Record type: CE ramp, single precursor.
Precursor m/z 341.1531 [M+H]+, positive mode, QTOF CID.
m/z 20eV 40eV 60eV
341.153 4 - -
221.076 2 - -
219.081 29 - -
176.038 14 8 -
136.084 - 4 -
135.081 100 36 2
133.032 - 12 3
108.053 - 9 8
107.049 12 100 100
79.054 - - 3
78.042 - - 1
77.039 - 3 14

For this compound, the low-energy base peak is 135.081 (C9H11O+) and the high-energy base peak is 107.049 (C7H7O+).
FRAGMENTS	176.038 C6H10NO3S+; 135.081 C9H11O+; 133.032 C5H9O2S+; 107.049 C7H7O+; 77.039 C6H5+
FORMULA	C16H24N2O4S
SMILES	CCOc1ccc(CN(C)C(=O)NCC2CCS(=O)(=O)C2)cc1
